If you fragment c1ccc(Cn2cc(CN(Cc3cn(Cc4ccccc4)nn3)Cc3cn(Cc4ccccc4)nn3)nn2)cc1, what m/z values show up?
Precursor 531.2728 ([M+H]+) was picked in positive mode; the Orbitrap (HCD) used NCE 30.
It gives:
BEGIN PEAKS
360.194 / 14 = C20H22N7+
344.188 / 7
332.188 / 7
212.119 / 10
189.114 / 15 = C10H13N4+
173.108 / 16
144.081 / 70
91.054 / 100 = C7H7+
END PEAKS
